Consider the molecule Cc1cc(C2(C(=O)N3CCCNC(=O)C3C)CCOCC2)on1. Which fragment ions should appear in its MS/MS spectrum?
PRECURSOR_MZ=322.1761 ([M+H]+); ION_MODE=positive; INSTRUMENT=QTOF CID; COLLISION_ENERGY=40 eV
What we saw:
251.140 29, 166.087 77, 138.092 10, 136.077 100, 110.097 7, 108.082 11, 101.108 8, 95.050 8, 94.066 7, 86.061 6, 83.050 10, 82.029 45
CCS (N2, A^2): 171.8
